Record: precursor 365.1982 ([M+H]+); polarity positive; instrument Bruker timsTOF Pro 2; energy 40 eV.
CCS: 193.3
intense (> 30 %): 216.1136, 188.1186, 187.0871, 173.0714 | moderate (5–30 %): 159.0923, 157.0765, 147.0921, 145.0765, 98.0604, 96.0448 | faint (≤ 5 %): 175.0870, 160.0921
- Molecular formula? C21H24N4O2
- SMILES: CCc1ccccc1NC(=O)CN(C)Cc1cc(=O)n2cc(C)ccc2n1
